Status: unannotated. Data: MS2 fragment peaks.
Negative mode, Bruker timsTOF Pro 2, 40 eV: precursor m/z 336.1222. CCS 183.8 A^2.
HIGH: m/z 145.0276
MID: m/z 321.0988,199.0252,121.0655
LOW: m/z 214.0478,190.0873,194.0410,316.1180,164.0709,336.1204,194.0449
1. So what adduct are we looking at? [M-H]-
2. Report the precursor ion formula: C18H17F3NO2-
3. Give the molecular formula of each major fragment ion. 321.0988 C17H14F3NO2-, 199.0252 C9H4F3NO-, 190.0873 C11H12NO2-, 145.0276 C7H4F3-, 121.0655 C8H9O-
4. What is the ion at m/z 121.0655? C8H9O-
5. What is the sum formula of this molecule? C18H18F3NO2
6. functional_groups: amide; methoxy; benzene ring; trifluoromethyl
7. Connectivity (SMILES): COCc1cccc(C(=O)NC(C)c2ccc(C(F)(F)F)cc2)c1
